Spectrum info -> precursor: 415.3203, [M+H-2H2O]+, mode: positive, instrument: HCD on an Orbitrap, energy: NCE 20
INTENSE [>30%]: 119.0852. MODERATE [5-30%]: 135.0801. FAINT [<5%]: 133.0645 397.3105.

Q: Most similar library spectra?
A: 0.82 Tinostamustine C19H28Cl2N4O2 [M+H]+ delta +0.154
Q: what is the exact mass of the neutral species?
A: 450.3345
Q: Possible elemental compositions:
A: C27H46O5 (-0.8 ppm), C28H47FOS (+2.2 ppm), C20H43FN6O4 (+2.6 ppm), C28H50S2 (-2.8 ppm), C25H45F3O3 (+4.6 ppm); 16 CHNOPSFCl formulas within 5 ppm
Q: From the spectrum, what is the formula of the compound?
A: C27H46O5
Q: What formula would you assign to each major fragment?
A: 135.0801 C9H11O+; 119.0852 C9H11+
